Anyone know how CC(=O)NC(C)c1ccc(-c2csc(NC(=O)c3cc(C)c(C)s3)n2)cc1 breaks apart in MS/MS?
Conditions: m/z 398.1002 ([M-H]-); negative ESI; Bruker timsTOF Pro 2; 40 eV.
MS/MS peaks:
msms:
  - [111.0274, 0.505, "C6H7S-"]
  - [159.0276, 0.193]
  - [179.0282, 1.000]
  - [200.0403, 0.075, "C11H8N2S-"]
  - [218.0649, 0.532]
  - [227.0273, 0.058, "C12H7N2OS-"]
  - [259.0786, 0.257]
  - [286.0662, 0.213, "C14H12N3O2S-"]
  - [339.0641, 0.287, "C18H15N2OS2-"]
  - [340.0591, 0.095, "C17H14N3OS2-"]
  - [398.1027, 0.458, "C20H20N3O2S2-"]
CCS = 214.8
